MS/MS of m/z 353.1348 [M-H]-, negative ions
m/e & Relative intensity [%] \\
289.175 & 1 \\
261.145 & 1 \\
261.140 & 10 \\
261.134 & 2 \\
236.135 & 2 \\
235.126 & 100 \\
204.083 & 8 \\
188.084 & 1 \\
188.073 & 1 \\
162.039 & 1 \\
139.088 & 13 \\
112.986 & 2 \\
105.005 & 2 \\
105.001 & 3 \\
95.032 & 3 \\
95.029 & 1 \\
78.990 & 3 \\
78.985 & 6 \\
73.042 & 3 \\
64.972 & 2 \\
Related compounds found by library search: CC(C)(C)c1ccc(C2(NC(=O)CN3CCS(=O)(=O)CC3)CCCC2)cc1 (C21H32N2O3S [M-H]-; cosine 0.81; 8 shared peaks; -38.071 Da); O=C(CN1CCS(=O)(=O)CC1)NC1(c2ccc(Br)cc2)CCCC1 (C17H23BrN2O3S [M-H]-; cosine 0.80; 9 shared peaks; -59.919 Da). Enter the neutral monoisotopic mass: 354.1413. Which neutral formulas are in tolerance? C17H23FN2O3S (+2.1 ppm), C13H22N8S2 (+3.4 ppm), C17H23F5S (-5.6 ppm), C14H24F6OS (-8.8 ppm); 76 CHNOPSFCl formulas within 10 ppm. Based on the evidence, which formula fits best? C17H23FN2O3S. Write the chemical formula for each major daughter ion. 261.140 C15H18FN2O-; 204.083 C12H11FNO-; 139.088 C7H11N2O-; 78.985 CH3O2S-. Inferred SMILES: O=C(CN1CCS(=O)(=O)CC1)NC1(c2ccc(F)cc2)CCCC1. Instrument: Bruker timsTOF Pro 2. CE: 40 eV. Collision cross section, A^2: 179.4.
